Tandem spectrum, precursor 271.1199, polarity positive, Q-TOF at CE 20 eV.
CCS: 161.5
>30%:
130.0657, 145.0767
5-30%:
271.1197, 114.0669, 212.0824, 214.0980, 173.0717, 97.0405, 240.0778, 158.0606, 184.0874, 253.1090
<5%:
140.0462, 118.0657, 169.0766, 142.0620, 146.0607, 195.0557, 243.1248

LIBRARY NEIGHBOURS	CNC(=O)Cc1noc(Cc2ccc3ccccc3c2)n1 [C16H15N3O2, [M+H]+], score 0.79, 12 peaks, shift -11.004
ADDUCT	[M+H]+
FORMULA	C14H14N4O2
FRAGMENTS	212.0824 C12H10N3O+; 130.0657 C9H8N+; 114.0669 C4H8N3O+
SMILES	CNC(=O)Cc1noc(Cc2c[nH]c3ccccc23)n1
